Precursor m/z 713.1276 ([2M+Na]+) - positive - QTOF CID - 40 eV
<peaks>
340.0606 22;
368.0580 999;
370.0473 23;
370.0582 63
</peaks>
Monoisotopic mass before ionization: 345.0682
MolecularFormula: C14H16FNO6S
Give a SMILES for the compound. COC(=O)c1c(F)cccc1S(=O)(=O)N1CCCC1(C)C(=O)O
